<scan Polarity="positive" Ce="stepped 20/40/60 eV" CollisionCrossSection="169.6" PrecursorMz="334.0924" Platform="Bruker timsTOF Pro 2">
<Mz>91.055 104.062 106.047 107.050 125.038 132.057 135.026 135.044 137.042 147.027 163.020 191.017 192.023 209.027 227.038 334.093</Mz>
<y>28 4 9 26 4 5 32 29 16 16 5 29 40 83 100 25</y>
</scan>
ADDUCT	[M+H]+
FORMULA	C14H17F2NO4S
SMILES	CC(C)c1ccc(C(=O)O)cc1S(=O)(=O)N1CC(F)C(F)C1
